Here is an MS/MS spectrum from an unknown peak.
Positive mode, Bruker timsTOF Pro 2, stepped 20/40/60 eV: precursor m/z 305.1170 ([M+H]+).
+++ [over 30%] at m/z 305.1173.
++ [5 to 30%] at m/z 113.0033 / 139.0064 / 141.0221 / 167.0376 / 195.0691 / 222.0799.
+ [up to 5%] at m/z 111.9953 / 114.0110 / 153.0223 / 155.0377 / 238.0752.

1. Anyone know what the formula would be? C15H17ClN4O
2. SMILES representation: Clc1cnccc1N1CCCC(c2noc(C3CC3)n2)C1
